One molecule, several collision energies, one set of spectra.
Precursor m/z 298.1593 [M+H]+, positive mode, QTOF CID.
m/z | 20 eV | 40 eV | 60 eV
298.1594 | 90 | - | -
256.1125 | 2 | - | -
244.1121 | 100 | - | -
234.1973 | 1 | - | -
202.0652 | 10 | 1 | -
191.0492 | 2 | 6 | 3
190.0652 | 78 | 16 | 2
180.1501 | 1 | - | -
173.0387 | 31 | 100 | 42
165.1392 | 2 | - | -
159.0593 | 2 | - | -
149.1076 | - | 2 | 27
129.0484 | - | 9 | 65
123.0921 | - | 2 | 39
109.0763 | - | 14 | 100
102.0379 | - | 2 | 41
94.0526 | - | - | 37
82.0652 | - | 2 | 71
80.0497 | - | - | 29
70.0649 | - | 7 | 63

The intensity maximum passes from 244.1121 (C10H18N3O2S+) at low energy to 109.0763 (C6H9N2+) at high energy.
Determine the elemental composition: C14H23N3O2S
Connectivity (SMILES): O=S(=O)(c1c[nH]c(C(C)C)n1)N(CC1CC1)CC1CC1
